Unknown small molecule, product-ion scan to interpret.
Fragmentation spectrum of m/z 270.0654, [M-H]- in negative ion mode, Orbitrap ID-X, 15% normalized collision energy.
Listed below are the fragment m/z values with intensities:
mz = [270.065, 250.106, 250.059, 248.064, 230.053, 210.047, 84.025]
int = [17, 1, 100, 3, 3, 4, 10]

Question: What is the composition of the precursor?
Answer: C12H8F4N3-
Question: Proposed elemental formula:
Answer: C12H9F4N3
Question: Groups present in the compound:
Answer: benzene ring, pyrimidine, trifluoromethyl, aryl fluoride
Question: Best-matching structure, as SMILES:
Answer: Fc1ccc2ncnc(NC3CC3C(F)(F)F)c2c1
